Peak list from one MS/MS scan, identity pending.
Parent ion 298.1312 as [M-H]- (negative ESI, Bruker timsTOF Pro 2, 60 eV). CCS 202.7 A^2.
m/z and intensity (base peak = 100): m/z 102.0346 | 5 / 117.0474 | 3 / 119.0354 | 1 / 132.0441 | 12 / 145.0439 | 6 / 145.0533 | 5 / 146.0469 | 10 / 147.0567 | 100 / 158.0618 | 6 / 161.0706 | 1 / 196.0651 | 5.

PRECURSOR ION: C15H16N5O2-
FORMULA: C15H17N5O2
RDBE: 10
SMILES: Cc1ccc2oc(N3CCC(c4nc(=O)[nH][nH]4)CC3)nc2c1
